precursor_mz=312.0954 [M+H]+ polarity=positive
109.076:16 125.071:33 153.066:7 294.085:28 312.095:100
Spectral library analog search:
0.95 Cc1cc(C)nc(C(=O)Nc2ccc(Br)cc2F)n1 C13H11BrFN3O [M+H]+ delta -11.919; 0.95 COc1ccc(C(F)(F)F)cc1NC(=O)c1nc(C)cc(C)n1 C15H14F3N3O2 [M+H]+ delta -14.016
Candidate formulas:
C14H12F3N3O2 (-0.1 ppm), C11H16ClF6N (+1.9 ppm), C9H13ClF3N7 (+2.6 ppm); 27 CHNOPSFCl formulas within 5 ppm
Top-ranked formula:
C14H12F3N3O2
What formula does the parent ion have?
C14H13F3N3O2+
Resolved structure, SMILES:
Cc1cc(C)nc(C(=O)Nc2ccc(OC(F)(F)F)cc2)n1
What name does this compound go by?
4,6-Dimethyl-N-[4-(trifluoromethoxy)phenyl]pyrimidine-2-carboxamide
Instrument:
Orbitrap ID-X
Energy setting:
NCE 20
